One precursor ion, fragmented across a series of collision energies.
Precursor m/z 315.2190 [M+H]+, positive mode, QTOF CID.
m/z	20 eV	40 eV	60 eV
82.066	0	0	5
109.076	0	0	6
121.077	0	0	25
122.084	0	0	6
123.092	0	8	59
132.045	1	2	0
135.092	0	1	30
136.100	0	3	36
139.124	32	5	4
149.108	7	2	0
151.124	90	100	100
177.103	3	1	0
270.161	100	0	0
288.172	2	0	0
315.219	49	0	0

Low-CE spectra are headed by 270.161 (C16H20N3O+); high-CE spectra are headed by 151.124 (C9H15N2+).
fragments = 270.161 C16H20N3O+, 151.124 C9H15N2+, 139.124 C8H15N2+, 136.100 C8H12N2+, 135.092 C8H11N2+, 123.092 C7H11N2+, 121.077 C7H9N2+
formula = C18H26N4O
smiles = CCc1nn(C)c(CC)c1CNc1cccc(C(=O)N(C)C)c1
